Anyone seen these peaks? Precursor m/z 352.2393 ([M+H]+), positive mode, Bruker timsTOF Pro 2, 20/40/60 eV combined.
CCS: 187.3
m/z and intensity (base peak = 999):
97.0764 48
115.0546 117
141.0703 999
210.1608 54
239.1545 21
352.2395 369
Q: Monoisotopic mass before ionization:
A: 351.2311
Q: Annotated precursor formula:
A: C22H30N3O+
Q: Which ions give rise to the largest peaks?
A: 210.1608 C11H20N3O+; 141.0703 C11H9+; 97.0764 C5H9N2+
Q: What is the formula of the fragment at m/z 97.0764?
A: C5H9N2+
Q: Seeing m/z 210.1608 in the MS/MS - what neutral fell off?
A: C11H10
Q: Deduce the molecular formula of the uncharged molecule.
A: C22H29N3O
Q: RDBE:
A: 10
Q: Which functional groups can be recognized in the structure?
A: amide; tertiary amine; benzene ring; piperazine
Q: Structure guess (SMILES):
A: O=C(CN1CCN(Cc2cccc3ccccc23)CC1)NC1CCCC1
